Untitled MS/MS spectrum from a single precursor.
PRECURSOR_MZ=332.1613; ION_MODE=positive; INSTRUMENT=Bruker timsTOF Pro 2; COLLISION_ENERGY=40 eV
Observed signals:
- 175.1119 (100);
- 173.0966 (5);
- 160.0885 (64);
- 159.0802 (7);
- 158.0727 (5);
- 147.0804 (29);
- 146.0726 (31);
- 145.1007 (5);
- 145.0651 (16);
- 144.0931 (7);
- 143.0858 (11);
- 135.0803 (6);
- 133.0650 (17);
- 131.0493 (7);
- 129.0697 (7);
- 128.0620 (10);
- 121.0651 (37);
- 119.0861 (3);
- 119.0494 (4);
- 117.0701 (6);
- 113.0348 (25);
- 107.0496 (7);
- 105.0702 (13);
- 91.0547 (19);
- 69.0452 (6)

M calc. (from [M+H]+): 332.1613 - 1.0073 = 331.1540 Da
Searched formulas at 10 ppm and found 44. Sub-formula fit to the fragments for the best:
C17H21N3O4 +2.5 ppm, 100%
C11H22N7O3P +5.6 ppm, 100%
C10H18FN9O3 +7.1 ppm, 100%
C12H19F2N7O2 -8.5 ppm, 100%
Rather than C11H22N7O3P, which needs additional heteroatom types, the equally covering C17H21N3O4 is selected (+2.5 ppm, RDBE 9).
Fragment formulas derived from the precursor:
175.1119 C12H15O+, loss of C5H7N3O3
147.0804 C10H11O+, loss of C7H11N3O3
145.0651 C10H9O+, loss of C7H13N3O3
133.0650 C9H9O+, loss of C8H13N3O3
121.0651 C8H9O+, loss of C9H13N3O3
113.0348 C4H5N2O2+, loss of C13H17NO2
91.0547 C7H7+, loss of C10H15N3O4; benzyl/tropylium
Substructures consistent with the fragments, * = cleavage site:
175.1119 *CC(C)CC(*)c1cccc(OC)c1
133.0650 *CC(*)c1cccc(OC)c1
121.0651 *C(*)c1cccc(OC)c1
113.0348 *Cn1nc(C)oc1=O
Structure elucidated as c1(C)nn(CC(=O)N2CC(C)CC2c2cccc(OC)c2)c(=O)o1; its formula is C17H21N3O4.
